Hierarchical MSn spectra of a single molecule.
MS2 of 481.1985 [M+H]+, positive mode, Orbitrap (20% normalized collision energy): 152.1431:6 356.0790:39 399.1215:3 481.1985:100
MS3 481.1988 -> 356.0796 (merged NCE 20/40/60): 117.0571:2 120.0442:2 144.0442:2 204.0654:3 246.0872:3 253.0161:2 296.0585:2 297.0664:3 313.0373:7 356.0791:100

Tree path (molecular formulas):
C26H30ClN4O3+ -(C8H15N)-> C18H15ClN3O3+
FORMULA: C26H29ClN4O3
SMILES: COC(=O)c1ccc2c(=O)n(-c3ccc(Cl)cc3)c(N3CCN(C4CCCCC4)CC3)nc2c1
NAME: methyl 3-(4-chlorophenyl)-2-(4-cyclohexylpiperazin-1-yl)-4-oxo-3,4-dihydroquinazoline-7-carboxylate
